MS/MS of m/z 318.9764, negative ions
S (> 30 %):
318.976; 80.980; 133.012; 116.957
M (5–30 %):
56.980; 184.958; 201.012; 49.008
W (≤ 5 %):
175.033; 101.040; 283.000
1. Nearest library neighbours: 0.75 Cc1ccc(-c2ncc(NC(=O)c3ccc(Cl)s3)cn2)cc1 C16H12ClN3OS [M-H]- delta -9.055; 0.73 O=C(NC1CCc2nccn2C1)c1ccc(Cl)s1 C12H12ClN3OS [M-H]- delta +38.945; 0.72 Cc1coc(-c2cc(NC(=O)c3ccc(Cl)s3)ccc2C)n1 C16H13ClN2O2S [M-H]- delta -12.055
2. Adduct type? [M-H]-
3. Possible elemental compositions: C13H11Cl2FO2S (-1.3 ppm), C14H9ClN2OS2 (-2.5 ppm), C8H6Cl2N6O4 (+2.9 ppm), C15H4F3O3P (-4.2 ppm); 48 CHNOPSFCl formulas within 5 ppm
4. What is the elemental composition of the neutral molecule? C14H9ClN2OS2
5. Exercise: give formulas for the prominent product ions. 283.000 C14H7N2OS2-, 201.012 C10H5N2OS-, 175.033 C9H7N2S-, 116.957 C4H2ClS-, 80.980 C4HS-
6. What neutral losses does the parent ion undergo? ClH (hydrogen chloride) to 283.000
7. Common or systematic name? 5-chloro-N-(4-phenyl-1,3-thiazol-2-yl)thiophene-2-carboxamide
8. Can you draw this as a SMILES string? c1cccc(-c2csc(NC(=O)c3ccc(Cl)s3)n2)c1
9. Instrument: Orbitrap ID-X, MSn scans merged into one pseudo-MS2
10. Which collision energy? NCE 20/40/45/60 merged
